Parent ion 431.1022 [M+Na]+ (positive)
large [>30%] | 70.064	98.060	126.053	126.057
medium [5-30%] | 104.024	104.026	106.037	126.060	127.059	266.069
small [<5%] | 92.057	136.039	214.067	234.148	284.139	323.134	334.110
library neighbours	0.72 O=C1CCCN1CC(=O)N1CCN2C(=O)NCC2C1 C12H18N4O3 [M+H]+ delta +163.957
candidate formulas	C22H17FN2O5 (+2.0 ppm), C20H22F2N2OS2 (-2.9 ppm), C16H19F3N2O7 (-3.6 ppm), C15H25F4O4PS (-4.3 ppm); 212 CHNOPSFCl formulas within 10 ppm
formula	C22H17FN2O5
fragments	266.069 C15H10N2O3+, 126.053 C4H9NNaO2+, 104.024 C5H5NaO+, 98.060 C5H8NO+, 70.064 C4H8N+
smiles	O=C(OCCN1C(=O)CCC1=O)c1ccccc1-c1ncc(-c2ccc(F)cc2)o1
instrument	Bruker timsTOF Pro 2
collision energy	60 eV
ccs	202.5
